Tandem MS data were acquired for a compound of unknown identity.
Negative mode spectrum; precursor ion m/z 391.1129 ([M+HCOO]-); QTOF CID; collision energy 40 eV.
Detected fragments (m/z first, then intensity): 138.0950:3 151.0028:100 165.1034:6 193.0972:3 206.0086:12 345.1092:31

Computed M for [M+HCOO]-: 391.1129 - 44.9982 = 346.1147
Formula: C18H19FN2O2S, -1.2 ppm, RDBE 10 (one of 89 candidates at 10 ppm).
The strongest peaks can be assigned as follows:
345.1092 C18H18FN2O2S-, loss of formic acid from the adduct (CH2O2)
206.0086 C10H5FNOS-, loss of C9H15NO3
193.0972 C10H13N2O2-, loss of C9H7FO2S
165.1034 C9H13N2O-, loss of C10H7FO3S
151.0028 C8H4FS-, loss of C11H16N2O4
Fragment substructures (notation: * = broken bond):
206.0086 *C(=O)NCc1cc2cc(F)ccc2s1
193.0972 *CNC(=O)N1CC2CC3CC2C1C3O
165.1034 *NC(=O)N1CC2CC3CC2C1C3*
151.0028 *c1cc2cc(F)ccc2s1
Structure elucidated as O=C(NCc1cc2cc(F)ccc2s1)N1CC2CC3CC2C1C3O; its formula is C18H19FN2O2S.
